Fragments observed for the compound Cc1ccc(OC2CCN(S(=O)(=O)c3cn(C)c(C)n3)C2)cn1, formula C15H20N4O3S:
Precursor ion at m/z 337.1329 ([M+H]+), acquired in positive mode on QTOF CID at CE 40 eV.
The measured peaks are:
#	mass	Rel. Int.	ion
1	68.0498	4	C4H6N+
2	82.0659	4	C5H8N+
3	95.0608	6	C5H7N2+
4	96.0683	2	C5H8N2+
5	101.0179	5	C3H5N2S+
6	110.0609	100	C6H8NO+
7	127.0339	4
8	143.0291	5	C5H7N2OS+
9	144.0369	2
10	145.0444	3
11	159.0229	45
12	164.1191	4
13	228.0810	20	C9H14N3O2S+
